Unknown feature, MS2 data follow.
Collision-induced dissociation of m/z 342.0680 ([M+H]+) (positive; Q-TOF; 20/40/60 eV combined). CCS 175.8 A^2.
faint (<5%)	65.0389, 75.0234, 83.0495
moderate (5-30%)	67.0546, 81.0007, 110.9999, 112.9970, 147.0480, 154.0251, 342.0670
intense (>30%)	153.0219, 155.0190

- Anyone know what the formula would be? C14H16ClN3O3S
- SMILES: CS(=O)(=O)CC1(CNc2nc(-c3ccc(Cl)cc3)no2)CC1
